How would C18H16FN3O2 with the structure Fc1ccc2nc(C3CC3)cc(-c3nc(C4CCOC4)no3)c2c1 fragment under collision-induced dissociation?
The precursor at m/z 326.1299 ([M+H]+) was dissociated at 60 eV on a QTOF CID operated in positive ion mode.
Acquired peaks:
#m/z (Th),I(rel),assignment
146.041,11,C9H5FN+
158.041,9,C10H5FN+
159.042,11,
160.053,4,
161.063,4,C10H8FN+
166.066,4,
172.057,42,C11H7FN+
185.051,3,
185.064,25,C12H8FN+
186.072,95,C12H9FN+
187.080,100,C12H10FN+
213.082,4,
